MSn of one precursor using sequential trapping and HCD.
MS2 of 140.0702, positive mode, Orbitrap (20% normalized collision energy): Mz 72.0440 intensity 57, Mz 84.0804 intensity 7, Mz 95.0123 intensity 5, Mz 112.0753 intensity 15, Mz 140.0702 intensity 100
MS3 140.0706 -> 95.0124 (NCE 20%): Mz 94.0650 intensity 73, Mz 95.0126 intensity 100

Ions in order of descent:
C7H10NO2+ -(C2H7N)-> C5H3O2+
{"adduct": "[M+H-H2O]+", "formula": "C7H11NO3", "smiles": "CN(C)C(=O)C1CC1C(=O)O"}
